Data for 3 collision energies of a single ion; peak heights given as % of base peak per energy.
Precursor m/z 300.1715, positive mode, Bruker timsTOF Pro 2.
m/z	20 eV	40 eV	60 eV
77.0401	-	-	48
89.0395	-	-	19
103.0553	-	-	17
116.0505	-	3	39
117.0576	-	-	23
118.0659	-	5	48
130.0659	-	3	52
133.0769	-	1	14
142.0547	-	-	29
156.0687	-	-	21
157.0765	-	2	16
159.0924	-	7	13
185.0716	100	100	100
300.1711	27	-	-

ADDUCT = [M+H]+
FORMULA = C17H21N3O2
SMILES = Cc1c(C(=O)NC2(CO)CCCC2)cnn1-c1ccccc1
